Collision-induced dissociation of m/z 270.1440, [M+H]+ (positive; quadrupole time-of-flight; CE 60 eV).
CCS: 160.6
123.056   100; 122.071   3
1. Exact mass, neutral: 269.1376
2. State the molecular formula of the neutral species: C12H19N3O4
3. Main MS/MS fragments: 123.056 C6H7N2O+, 122.071 C6H8N3+
4. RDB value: 5
5. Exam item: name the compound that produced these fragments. 3-[(1,5-dimethyl-1H-pyrazol-3-yl)formamido]-4-methoxy-3-methylbutanoic acid
6. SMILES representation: COCC(C)(CC(=O)O)NC(=O)c1cc(C)n(C)n1
